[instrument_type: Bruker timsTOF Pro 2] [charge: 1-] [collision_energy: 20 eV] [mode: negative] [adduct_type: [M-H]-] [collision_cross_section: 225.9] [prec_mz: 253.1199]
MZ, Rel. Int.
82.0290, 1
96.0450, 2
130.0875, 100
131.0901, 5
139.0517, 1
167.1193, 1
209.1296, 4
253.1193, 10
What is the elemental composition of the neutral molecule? C12H18N2O4
Key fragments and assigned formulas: 209.1296 C11H17N2O2-, 130.0875 C6H12NO2-
What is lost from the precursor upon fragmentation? CO2 (carbon dioxide) to 209.1296
What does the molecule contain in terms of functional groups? carboxylic acid, amide
Q: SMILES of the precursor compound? CCC(C)C(NC(=O)Cc1cc(C)on1)C(=O)O
